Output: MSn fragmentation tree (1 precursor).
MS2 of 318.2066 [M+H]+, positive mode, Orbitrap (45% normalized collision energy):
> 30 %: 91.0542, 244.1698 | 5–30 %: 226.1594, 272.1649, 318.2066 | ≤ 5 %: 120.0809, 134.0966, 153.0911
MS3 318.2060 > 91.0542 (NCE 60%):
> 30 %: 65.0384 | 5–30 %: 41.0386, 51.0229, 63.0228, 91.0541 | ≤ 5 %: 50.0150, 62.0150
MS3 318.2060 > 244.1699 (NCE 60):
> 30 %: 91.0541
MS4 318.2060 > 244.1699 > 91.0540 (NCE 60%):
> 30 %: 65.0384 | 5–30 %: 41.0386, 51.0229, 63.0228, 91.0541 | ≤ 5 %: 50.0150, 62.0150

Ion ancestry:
C19H28NO3+ -(C12H21NO3)-> C7H7+
C19H28NO3+ -(C3H6O2)-> C16H22NO+ -(C9H15NO)-> C7H7+
1. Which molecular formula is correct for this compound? C19H27NO3
2. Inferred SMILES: CCOC(=O)C12CCC(O)CC1CCN(Cc1ccccc1)C2
